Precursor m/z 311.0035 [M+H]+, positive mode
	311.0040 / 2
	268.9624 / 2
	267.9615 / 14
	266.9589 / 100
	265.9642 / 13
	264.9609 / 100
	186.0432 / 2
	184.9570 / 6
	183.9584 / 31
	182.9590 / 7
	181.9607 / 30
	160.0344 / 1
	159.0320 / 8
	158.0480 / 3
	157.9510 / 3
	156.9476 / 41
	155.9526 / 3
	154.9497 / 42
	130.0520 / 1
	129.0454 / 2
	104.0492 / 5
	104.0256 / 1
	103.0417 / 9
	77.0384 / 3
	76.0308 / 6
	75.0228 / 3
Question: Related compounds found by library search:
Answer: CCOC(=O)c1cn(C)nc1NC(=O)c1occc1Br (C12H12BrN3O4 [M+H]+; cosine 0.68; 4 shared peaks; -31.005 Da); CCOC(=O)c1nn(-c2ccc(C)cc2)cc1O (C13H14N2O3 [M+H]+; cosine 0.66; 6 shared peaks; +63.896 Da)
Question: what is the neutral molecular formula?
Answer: C12H11BrN2O3
Question: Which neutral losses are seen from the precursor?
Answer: C2H6O (ethanol) to 264.9609
Question: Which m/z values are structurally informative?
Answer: 77.0384 = phenyl
Question: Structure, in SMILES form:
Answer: CCOC(=O)c1nn(-c2ccc(Br)cc2)cc1O
Question: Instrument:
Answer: Bruker timsTOF Pro 2
Question: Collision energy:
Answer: stepped 20/40/60 eV
Question: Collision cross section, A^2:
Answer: 161.3
